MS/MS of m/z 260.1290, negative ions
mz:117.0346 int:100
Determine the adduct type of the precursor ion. [M-H]-
Determine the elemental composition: C15H19NO3
Which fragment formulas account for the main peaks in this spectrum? 117.0346 C8H5O-
Structural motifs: amide; alcohol; benzene ring; furan
What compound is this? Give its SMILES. CCC(C)(CCO)NC(=O)c1coc2ccccc12
Which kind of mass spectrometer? Bruker timsTOF Pro 2
Energy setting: 60 eV
Collision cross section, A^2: 161.8
